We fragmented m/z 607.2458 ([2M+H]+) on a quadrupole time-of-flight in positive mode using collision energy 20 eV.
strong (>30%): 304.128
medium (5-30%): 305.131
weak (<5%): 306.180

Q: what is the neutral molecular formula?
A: C13H16F3N3O2
